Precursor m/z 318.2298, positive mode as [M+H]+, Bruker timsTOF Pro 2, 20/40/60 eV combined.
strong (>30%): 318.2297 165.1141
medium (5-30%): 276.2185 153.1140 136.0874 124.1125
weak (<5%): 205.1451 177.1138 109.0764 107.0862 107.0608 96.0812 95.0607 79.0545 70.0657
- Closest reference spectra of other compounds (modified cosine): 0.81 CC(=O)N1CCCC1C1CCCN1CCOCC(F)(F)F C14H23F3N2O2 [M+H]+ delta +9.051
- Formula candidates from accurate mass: C17H27N5O (+3.0 ppm), C17H35NS2 (+4.5 ppm), C16H31NO5 (+7.3 ppm), C14H31N5OS (-7.6 ppm); 8 CHNOPSFCl formulas within 10 ppm
- Elemental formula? C17H27N5O
- Structure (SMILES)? CC(=O)N1CCCC1C1CCCN1c1nc(C)cc(N(C)C)n1
